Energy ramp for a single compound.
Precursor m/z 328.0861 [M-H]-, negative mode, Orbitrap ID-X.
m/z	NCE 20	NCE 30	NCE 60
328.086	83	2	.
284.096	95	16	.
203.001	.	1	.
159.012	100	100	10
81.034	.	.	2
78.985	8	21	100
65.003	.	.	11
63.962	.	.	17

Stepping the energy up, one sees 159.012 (C6H7O3S-) lose its lead to 78.985 (CH3O2S-).
fragments: 284.096 C13H18NO4S-; 159.012 C6H7O3S-; 78.985 CH3O2S-; 65.003 C4HO-; 63.962 O2S-
formula: C14H19NO6S
smiles: Cc1oc(C(=O)N2CCCCC2CC(=O)O)cc1S(C)(=O)=O
